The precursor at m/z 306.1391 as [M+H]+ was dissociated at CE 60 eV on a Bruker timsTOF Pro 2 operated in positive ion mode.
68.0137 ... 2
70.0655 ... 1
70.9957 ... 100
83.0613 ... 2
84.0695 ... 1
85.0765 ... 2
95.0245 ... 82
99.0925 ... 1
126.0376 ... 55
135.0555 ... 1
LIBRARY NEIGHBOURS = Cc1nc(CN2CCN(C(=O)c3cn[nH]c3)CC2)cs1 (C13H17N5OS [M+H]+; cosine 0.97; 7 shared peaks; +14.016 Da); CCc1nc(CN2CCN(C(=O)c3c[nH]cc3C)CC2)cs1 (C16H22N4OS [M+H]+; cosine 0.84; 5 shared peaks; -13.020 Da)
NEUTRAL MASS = 305.1310
FORMULA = C14H19N5OS
PRECURSOR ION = C14H20N5OS+
SMILES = CCc1nc(CN2CCN(C(=O)c3cn[nH]c3)CC2)cs1
